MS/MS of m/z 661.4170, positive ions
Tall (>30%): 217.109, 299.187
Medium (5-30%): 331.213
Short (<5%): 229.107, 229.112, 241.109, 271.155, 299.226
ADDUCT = [2M+H]+
FORMULA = C18H26N4O2
FRAGMENTS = 331.213 C18H27N4O2+; 299.187 C17H23N4O+; 217.109 C11H13N4O+
GROUPS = methoxy, pyridine, pyrimidine
SMILES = CCC(CC)(CNc1ccc(-c2nc(C)c(C)c(=O)[nH]2)cn1)OC
INSTRUMENT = Bruker timsTOF Pro 2
COLLISION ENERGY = 60 eV
CCS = 274.0
